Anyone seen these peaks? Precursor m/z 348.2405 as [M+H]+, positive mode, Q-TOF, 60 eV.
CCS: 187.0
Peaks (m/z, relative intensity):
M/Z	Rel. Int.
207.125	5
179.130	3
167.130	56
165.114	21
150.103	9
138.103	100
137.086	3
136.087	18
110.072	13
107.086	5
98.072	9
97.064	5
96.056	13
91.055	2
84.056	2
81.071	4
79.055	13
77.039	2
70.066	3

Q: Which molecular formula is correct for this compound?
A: C18H29N5O2
Q: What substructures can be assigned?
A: amide, piperidine
Q: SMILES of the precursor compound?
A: C1(c2n[nH]c(C)n2)CCCN(C(=O)CNC(=O)CCC2CCCC2)C1
